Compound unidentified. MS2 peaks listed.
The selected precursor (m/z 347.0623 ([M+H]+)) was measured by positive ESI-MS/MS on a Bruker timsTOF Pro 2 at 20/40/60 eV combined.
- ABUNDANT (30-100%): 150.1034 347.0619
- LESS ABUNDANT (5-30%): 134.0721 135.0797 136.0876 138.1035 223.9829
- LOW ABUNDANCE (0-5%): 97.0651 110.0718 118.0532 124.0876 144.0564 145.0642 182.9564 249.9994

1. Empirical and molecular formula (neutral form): C14H15BrN6
2. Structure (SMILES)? Cn1cnnc1C1CCCN(c2ncc(Br)cc2C#N)C1
3. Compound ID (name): 5-bromo-2-[3-(4-methyl-4H-1,2,4-triazol-3-yl)piperidin-1-yl]pyridine-3-carbonitrile
